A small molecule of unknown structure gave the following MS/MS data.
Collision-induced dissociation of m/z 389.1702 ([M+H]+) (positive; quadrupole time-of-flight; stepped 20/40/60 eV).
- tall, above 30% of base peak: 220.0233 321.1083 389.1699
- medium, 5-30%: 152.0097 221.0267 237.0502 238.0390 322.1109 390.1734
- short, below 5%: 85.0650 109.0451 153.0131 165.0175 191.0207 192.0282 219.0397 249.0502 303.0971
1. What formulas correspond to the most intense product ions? 321.1083 C16H18FN2O2S+; 303.0971 C16H16FN2OS+; 237.0502 C11H10FN2OS+; 220.0233 C11H7FNOS+; 192.0282 C10H7FNS+; 109.0451 C7H6F+; 85.0650 C5H9O+
2. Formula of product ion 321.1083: C16H18FN2O2S+
3. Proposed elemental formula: C21H25FN2O2S
4. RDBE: 10
5. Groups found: amide; benzene ring; thiazole; aryl fluoride
6. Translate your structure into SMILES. C1(N(CC2CCCO2)C(=O)c2csc(Cc3cccc(F)c3)n2)CCCC1
